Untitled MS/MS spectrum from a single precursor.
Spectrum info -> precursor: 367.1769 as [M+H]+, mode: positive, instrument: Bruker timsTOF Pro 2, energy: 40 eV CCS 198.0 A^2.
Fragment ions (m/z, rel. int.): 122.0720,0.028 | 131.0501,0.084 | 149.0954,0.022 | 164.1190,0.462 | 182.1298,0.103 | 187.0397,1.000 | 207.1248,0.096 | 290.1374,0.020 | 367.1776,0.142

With [M+H]+ as the ion type, we get M = 367.1769 - 1.0073 = 366.1696.
67 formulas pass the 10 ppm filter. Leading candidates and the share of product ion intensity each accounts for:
C13H22N10OS -0.7 ppm, 100%
C20H22N4O3 +1.2 ppm, 100%
C17H23FN4O4 -1.9 ppm, 100%
C10H20F2N10O3 +2.3 ppm, 100%
Tied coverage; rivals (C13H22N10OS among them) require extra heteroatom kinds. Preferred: C20H22N4O3, +1.2 ppm, RDBE 12.
Breaking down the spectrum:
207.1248 C10H15N4O+, loss of C10H8O2
187.0397 C11H7O3+, loss of C9H16N4
164.1190 C9H14N3+, loss of C11H9NO3
131.0501 C9H7O+, loss of C11H16N4O2
ID: CC(C)c1nc2n(n1)CC(NC(=O)c1ccc(Oc3ccccc3)o1)CC2  FORMULA: C20H22N4O3
